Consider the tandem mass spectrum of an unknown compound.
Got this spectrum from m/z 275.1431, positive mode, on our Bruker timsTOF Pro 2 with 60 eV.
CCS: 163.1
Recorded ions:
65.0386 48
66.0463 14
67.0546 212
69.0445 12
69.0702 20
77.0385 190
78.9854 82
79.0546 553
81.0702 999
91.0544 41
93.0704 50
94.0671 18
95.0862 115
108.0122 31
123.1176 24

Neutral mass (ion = [M+H]+): 275.1431 - 1.0073 = 274.1358 Da.
Even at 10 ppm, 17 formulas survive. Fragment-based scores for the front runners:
C10H16F2N6O +1.7 ppm, 97%
C12H22N2O3S +2.6 ppm, 100%
C13H15FN6 +5.8 ppm, 97%
C10H19FN6S -6.5 ppm, 97%
In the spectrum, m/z 78.9854 is attributed to CH3O2S+ from C12H22N2O3S, which C13H15FN6 cannot reproduce.
With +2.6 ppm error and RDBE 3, C12H22N2O3S fits the fragments better than the alternatives.
What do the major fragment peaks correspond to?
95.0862 C7H11+, loss of C5H12N2O3S
93.0704 C7H9+, loss of C5H14N2O3S
91.0544 C7H7+, loss of C5H16N2O3S
81.0702 C6H9+, loss of C6H14N2O3S
79.0546 C6H7+, loss of C6H16N2O3S
78.9854 CH3O2S+, loss of C11H20N2O
77.0385 C6H5+, loss of C6H18N2O3S
67.0546 C5H7+, loss of C7H16N2O3S
65.0386 C5H5+, loss of C7H18N2O3S
Fragment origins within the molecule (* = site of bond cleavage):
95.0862 *CC(*)C1CCCC1
93.0704 *CC(*)C1CCCC1
81.0702 *C(*)C1CCCC1
79.0546 *C(*)C1CCCC1
Structure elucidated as CS(=O)(=O)NCC(=O)N1CCCC1C1CCCC1; its formula is C12H22N2O3S.
